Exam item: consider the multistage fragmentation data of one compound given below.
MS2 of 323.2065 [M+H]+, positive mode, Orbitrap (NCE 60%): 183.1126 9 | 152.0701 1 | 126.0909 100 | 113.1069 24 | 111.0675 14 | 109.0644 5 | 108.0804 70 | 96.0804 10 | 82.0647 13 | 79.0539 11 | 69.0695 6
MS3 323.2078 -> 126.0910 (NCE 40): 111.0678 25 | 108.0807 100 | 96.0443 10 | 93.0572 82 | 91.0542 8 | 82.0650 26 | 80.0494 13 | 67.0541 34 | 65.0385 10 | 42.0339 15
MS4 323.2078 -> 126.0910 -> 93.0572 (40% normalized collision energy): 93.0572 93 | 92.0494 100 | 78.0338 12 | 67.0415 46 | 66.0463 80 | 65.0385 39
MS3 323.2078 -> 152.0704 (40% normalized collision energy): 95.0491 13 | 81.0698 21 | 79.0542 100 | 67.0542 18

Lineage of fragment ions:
C16H27N4O3+ -(C9H15N3O2)-> C7H12NO+ -(CH5O)-> C6H7N+
C16H27N4O3+ -(C8H17N3O)-> C8H10NO2+
formula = C16H26N4O3
smiles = O1CCC2(CC1)CNC(=O)C2NCc1nc(CCC(C)C)no1
